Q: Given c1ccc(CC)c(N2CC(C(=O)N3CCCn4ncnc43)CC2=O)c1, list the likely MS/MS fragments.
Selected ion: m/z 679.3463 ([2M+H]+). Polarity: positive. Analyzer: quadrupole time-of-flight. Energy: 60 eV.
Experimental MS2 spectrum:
strong (>30%): 125.0827 [C5H9N4+] 134.0969 [C9H12N+] 179.0928 [C8H11N4O+] 207.0880 [C9H11N4O2+] 216.1022 [C13H14NO2+]
medium (5-30%): 188.0735 188.1091 191.0943 [C9H11N4O+] 219.0889 [C10H11N4O2+]
weak (<5%): 119.0731 [C8H9N+] 180.0893 [C7H10N5O+]
Ion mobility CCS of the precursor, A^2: 269.0
